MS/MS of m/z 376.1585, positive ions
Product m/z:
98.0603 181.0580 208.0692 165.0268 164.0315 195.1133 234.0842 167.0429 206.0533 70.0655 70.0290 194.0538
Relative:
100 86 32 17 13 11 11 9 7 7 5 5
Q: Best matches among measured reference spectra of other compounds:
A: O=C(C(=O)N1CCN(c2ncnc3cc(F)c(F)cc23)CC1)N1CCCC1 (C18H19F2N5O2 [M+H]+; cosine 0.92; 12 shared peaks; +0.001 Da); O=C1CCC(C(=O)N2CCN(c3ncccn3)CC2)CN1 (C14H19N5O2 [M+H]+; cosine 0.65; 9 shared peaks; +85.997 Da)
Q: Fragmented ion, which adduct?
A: [M+H]+
Q: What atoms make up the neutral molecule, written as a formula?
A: C18H19F2N5O2
Q: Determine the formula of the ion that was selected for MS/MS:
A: C18H20F2N5O2+
Q: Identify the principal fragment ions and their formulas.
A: 234.0842 C12H10F2N3+, 208.0692 C10H8F2N3+, 195.1133 C10H15N2O2+, 165.0268 C8H3F2N2+, 98.0603 C5H8NO+
Q: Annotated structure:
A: O=C(C(=O)N1CCN(c2ncnc3c(F)c(F)ccc23)CC1)N1CCCC1
Q: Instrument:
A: Bruker timsTOF Pro 2
Q: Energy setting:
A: 60 eV
Q: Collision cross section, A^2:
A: 179.8
